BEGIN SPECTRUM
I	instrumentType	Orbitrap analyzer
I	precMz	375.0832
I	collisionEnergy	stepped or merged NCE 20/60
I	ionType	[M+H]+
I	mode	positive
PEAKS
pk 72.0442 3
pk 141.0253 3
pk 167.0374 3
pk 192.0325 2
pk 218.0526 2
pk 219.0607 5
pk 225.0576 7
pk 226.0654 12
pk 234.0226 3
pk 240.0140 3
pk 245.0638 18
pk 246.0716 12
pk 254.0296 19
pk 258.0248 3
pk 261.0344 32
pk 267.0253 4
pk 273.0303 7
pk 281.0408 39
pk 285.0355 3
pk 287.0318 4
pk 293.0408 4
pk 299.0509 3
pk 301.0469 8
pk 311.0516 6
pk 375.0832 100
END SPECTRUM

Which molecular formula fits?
C15H14ClF3N4O2
Translate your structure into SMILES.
N#Cc1c(C(F)(F)F)nc2c(Cl)c(C)[nH]c2c1N1CCOC(CO)C1
